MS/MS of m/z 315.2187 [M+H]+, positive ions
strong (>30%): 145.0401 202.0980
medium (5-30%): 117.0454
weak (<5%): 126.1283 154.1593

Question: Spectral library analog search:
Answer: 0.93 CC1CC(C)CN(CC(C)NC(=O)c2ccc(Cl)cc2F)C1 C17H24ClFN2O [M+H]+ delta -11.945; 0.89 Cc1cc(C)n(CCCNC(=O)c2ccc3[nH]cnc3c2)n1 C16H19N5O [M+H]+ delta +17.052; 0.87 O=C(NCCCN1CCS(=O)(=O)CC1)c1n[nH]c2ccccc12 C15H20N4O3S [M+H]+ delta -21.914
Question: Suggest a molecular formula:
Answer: C18H26N4O
Question: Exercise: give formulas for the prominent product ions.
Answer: 202.0980 C11H12N3O+; 145.0401 C8H5N2O+; 117.0454 C7H5N2+
Question: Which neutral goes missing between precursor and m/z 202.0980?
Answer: C7H15N
Question: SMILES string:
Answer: CC1CC(C)CN(CCCNC(=O)c2cccc3[nH]ncc23)C1
Question: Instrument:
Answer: Bruker timsTOF Pro 2
Question: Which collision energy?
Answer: 40 eV
Question: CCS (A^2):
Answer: 177.2
